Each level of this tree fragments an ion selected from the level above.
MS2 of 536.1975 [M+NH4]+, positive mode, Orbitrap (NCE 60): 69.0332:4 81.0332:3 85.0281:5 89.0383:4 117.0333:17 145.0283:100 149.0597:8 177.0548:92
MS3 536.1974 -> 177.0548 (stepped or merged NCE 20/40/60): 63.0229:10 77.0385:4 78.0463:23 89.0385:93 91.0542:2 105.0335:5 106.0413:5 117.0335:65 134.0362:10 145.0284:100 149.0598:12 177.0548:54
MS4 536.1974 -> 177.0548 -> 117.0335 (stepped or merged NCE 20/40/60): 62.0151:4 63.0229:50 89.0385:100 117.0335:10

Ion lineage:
C22H34NO14+ -(C12H25NO11)-> C10H9O3+ -(C2H4O2)-> C8H5O+
What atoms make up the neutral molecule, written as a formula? C22H30O14
Biosynthetic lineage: Shikimates and Phenylpropanoids; Phenylpropanoids (C6-C3)
SMILES: COc1cc(C=CC(=O)OCC2OC(OC3(CO)OC(CO)C(O)C3O)C(O)C(O)C2O)ccc1O
Identified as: Arillatose B
Documented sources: Beta vulgaris
